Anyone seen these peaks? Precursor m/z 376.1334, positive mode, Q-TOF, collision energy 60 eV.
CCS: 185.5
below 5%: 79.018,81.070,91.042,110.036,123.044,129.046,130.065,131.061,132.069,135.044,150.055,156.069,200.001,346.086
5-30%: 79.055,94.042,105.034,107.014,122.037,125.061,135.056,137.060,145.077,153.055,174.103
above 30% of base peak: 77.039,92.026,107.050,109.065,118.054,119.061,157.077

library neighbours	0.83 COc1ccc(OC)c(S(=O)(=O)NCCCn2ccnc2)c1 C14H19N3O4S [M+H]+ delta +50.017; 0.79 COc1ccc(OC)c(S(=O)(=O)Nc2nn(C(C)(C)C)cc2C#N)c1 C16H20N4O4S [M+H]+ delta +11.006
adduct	[M+H]+
neutral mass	375.1253
formula	C18H21N3O4S
precursor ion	C18H22N3O4S+
fragments	119.061 C7H7N2+, 118.054 C7H6N2+, 109.065 C7H9O+, 107.050 C7H7O+, 77.039 C6H5+
groups	methoxy, sulfonamide, benzene ring, imidazole
smiles	COc1ccc(OC)c(S(=O)(=O)NCCCn2cnc3ccccc32)c1
